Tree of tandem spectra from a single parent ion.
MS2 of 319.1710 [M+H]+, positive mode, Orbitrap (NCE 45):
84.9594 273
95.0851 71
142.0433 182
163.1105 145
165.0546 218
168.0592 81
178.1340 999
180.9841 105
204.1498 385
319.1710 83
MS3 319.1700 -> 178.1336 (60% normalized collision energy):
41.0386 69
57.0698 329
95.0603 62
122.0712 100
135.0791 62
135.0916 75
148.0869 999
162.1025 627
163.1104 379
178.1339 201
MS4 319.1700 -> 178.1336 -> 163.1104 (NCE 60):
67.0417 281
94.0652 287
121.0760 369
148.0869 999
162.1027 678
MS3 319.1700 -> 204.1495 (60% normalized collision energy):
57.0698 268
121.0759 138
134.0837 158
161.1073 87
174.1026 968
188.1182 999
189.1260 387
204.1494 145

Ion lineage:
C15H23N6S+ -(C5H7N3S)-> C10H16N3+ -(CH3)-> C9H13N3+
C15H23N6S+ -(C3H5N3S)-> C12H18N3+
{"formula": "C15H22N6S", "smiles": "Cc1nnc(N2CCN(c3ccc(C(C)(C)C)nn3)CC2)s1"}
